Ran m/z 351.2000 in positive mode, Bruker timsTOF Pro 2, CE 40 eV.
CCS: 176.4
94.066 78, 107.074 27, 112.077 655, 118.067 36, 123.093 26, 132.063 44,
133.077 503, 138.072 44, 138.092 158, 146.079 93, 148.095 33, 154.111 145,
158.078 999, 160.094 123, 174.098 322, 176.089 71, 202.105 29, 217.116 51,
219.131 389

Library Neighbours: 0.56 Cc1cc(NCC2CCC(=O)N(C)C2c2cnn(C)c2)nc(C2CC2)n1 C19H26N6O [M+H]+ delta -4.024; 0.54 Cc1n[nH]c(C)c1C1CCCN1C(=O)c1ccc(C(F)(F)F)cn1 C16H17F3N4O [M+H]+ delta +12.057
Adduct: [M+H]+
Neutral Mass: 350.1918
Formula: C18H24F2N4O
Fragments: 219.131 C10H17F2N2O+, 174.098 C8H12F2N2+, 160.094 C8H12F2N+, 158.078 C8H10F2N+, 154.111 C8H14N2O+, 146.079 C7H10F2N+, 138.092 C8H12NO+, 112.077 C6H10NO+
Smiles: Cc1nc2ccccc2n1CCNC(=O)C1CCN(CC(F)F)CC1
